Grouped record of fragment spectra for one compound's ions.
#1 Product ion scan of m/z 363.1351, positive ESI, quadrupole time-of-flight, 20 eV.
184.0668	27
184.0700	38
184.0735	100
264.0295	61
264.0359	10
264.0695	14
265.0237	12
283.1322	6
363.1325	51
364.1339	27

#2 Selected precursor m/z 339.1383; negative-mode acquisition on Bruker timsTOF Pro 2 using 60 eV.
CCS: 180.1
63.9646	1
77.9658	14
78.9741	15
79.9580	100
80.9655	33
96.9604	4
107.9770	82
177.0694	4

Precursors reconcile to 340.1459 from 363.1351 as [M+Na]+, 340.1456 from 339.1383 as [M-H]-.
Give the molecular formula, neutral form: C16H24N2O4S. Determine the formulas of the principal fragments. from the [M+Na]+ precursor, 264.0695 C13H14NO3S+, 184.0735 C10H11NNaO+, 184.0668 C8H12N2OS+. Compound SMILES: CC1CCCCN1S(=O)(=O)NCC(Cc1ccccc1)C(=O)O.
